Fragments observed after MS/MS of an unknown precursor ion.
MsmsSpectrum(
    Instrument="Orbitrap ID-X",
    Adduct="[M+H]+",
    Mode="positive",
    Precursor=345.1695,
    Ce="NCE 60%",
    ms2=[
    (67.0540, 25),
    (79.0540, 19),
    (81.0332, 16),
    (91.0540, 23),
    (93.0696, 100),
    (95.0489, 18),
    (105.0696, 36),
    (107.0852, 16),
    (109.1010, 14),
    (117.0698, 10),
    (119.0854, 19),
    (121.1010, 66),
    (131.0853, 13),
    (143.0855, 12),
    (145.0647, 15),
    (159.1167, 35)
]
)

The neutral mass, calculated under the [M+H]+ assumption, is 345.1695 - 1.0073 = 344.1622 Da.
Exam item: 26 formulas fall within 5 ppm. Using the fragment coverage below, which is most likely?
C18H26F2O2S +0.2 ppm, 100%
C20H24O5 -0.4 ppm, 100%
C13H24N6O3S -2.4 ppm, 100%
C21H20N4O -4.3 ppm, 100%
Rather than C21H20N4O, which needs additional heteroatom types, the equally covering C20H24O5 is selected (-0.4 ppm, RDBE 9).
Main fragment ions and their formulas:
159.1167 C12H15+, loss of C8H10O5
121.1010 C9H13+, loss of C11H12O5
119.0854 C9H11+, loss of C11H14O5
105.0696 C8H9+, loss of C12H16O5
95.0489 C6H7O+, loss of C14H18O4
93.0696 C7H9+, loss of C13H16O5
91.0540 C7H7+, loss of C13H18O5
79.0540 C6H7+, loss of C14H18O5
67.0540 C5H7+, loss of C15H18O5
Substructure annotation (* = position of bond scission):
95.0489 *CC(*)c1ccoc1
Natural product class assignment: Terpenoids; Diterpenoids; Halimane diterpenoids
Identification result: Isochiliolide lactone (C20H24O5) with SMILES CC1CCC2(C)C3(C)CCC2(OC3=O)C12CC(c1ccoc1)OC2=O.
